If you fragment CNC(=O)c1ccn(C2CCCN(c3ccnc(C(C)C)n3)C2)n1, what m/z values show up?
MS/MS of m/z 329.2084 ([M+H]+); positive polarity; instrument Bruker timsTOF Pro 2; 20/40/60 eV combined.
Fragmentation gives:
m/z:
80.049, 107.061, 108.081, 135.090, 150.103, 160.088, 161.096, 176.119, 188.119, 189.125, 204.150, 329.209
I(rel):
9, 2, 3, 5, 11, 2, 3, 39, 5, 4, 75, 100
assignment:
C5H6N+, C6H7N2+, -, C8H11N2+, C8H12N3+, C9H10N3+, -, C10H14N3+, C11H14N3+, -, C12H18N3+, C17H25N6O+
Ion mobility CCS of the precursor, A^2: 181.2
